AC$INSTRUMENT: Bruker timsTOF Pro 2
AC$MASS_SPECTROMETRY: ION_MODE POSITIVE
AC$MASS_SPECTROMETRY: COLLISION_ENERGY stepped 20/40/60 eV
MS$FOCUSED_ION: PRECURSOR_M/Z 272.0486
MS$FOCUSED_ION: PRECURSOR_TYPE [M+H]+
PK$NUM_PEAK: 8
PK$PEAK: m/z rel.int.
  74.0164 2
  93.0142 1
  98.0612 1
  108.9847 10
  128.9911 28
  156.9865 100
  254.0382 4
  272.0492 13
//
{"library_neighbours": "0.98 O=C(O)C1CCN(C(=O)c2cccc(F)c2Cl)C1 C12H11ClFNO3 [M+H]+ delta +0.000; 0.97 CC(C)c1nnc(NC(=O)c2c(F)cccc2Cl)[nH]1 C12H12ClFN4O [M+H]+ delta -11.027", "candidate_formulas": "C12H11ClFNO3 (+0.6 ppm), C11H11FNO4P (+1.3 ppm), C8H9F4N3OS (+4.0 ppm), C12H14ClNO2S (-7.6 ppm), C7H11F2N3O4S (-9.3 ppm); 32 CHNOPSFCl formulas within 10 ppm", "formula": "C12H11ClFNO3", "smiles": "O=C(O)C1CCN(C(=O)c2ccc(Cl)cc2F)C1"}
